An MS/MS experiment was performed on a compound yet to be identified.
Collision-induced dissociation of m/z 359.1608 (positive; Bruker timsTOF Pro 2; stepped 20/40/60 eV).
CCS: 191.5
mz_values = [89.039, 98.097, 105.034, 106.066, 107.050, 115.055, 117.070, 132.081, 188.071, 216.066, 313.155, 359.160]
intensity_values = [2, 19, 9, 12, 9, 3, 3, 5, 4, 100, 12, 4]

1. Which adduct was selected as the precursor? [M+H]+
2. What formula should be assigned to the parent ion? C19H23N2O5+
3. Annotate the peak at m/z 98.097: C6H12N+
4. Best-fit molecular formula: C19H22N2O5
5. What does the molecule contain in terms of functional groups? carboxylic acid; amide; imide; benzene ring
6. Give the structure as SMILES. O=C(NC1(C(=O)O)CCCCC1)c1ccc(CN2C(=O)CCC2=O)cc1
